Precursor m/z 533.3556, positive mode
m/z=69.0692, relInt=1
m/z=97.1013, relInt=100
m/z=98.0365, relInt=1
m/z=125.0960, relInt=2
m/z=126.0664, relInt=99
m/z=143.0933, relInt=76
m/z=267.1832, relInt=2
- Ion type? [2M+H]+
- Which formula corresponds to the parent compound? C13H22N4O2
- Putative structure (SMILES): O=C(NCCCc1nc(=O)[nH][nH]1)C1CCCCCC1
- Instrument: Bruker timsTOF Pro 2
- Energy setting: 60 eV
- Collision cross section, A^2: 240.0
